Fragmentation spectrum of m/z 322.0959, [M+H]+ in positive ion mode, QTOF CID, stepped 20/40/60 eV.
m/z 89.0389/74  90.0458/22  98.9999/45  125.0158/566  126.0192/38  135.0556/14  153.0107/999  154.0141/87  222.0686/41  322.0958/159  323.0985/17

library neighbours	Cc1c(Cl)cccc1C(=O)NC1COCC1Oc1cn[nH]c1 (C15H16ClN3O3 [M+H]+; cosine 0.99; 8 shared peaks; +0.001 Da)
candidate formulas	C12H17ClFN3O4 (-1.7 ppm), C15H16ClN3O3 (+1.9 ppm), C8H12F5N5O3 (+8.1 ppm); 66 CHNOPSFCl formulas within 10 ppm
formula	C15H16ClN3O3
groups	amide; benzene ring; pyrazole; aryl chloride
smiles	c1cc(C)c(C(=O)NC2COCC2Oc2cn[nH]c2)cc1Cl
